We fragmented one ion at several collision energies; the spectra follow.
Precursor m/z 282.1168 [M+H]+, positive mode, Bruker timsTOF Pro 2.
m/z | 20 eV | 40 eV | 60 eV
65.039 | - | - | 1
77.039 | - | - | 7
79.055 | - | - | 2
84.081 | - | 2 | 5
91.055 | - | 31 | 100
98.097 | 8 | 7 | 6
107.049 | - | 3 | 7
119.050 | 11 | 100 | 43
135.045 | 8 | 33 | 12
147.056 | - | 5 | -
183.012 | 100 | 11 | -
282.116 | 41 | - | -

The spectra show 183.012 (C8H7O3S+) as the strongest signal at low energy, with 91.055 (C7H7+) taking its place at high energy.
- Elemental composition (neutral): C14H19NO3S
- Structure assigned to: 1-(2,3-dihydro-1-benzofuran-5-sulfonyl)-3-methylpiperidine
- SMILES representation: C1CCC(C)CN1S(=O)(=O)c1ccc2c(c1)CCO2
